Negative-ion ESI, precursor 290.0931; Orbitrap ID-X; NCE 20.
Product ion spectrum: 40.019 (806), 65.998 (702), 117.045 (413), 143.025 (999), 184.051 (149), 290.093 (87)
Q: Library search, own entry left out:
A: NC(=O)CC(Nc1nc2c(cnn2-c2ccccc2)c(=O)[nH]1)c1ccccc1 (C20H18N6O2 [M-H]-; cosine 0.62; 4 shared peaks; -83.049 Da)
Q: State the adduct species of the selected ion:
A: [M-H]-
Q: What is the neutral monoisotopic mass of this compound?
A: 291.1008
Q: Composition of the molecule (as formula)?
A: C17H13N3O2
Q: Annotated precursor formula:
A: C17H12N3O2-
Q: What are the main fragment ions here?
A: 184.051 C10H6N3O-; 143.025 C8H3N2O-; 117.045 C7H5N2-; 65.998 C3NO-; 40.019 C2H2N-
Q: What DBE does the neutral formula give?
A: 13
Q: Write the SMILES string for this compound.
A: N#Cc1cccc(NC(=O)C2=NOC(c3ccccc3)C2)c1
